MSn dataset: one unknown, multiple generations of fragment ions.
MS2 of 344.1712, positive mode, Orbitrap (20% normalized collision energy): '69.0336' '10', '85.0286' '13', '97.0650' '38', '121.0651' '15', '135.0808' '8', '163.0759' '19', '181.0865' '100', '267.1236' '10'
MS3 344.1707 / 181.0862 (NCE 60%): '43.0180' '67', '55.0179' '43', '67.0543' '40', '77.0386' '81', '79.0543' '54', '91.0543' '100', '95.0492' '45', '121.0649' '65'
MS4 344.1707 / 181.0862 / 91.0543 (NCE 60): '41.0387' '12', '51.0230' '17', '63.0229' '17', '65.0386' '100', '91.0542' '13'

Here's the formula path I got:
C16H26NO7+, minus C6H13NO4 gives C10H13O3+
adduct: [M+NH4]+
formula: C16H22O7
smiles: CC=CC(=O)OC1C=CC(O)C(OC(C)=O)CCC(=O)OC1C
name: [(4E)-7-acetyloxy-6-hydroxy-2-methyl-10-oxo-2,3,6,7,8,9-hexahydrooxecin-3-yl] (E)-but-2-enoate
